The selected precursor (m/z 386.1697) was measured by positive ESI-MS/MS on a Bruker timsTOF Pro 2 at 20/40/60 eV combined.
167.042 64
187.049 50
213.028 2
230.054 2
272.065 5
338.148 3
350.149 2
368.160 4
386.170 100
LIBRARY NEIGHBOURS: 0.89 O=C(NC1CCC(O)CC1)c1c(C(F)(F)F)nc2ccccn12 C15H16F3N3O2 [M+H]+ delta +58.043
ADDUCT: [M+H]+
CANDIDATE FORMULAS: C15H24ClN7O3 (-1.3 ppm), C18H22F3N3O3 (+2.8 ppm), C19H29FNO2PS (-4.3 ppm), C14H29FN3O4PS (+6.2 ppm); 86 CHNOPSFCl formulas within 10 ppm
FORMULA: C18H22F3N3O3
PRECURSOR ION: C18H23F3N3O3+
FRAGMENTS: 368.160 C18H21F3N3O2+, 338.148 C17H19F3N3O+, 272.065 C11H9F3N3O2+, 187.049 C8H6F3N2+
GROUPS: amide, alcohol, pyridine, imidazole, trifluoromethyl
SMILES: O=C(NC(CO)C(O)C1CCCCC1)c1c(C(F)(F)F)nc2ccccn12
